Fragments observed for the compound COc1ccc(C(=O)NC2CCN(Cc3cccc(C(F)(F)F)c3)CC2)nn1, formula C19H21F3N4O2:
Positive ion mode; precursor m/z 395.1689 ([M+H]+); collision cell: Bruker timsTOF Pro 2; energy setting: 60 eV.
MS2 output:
Big peaks, >30%: 159.042
Mid-size peaks, 5-30%: 109.045
Ion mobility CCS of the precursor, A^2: 190.6
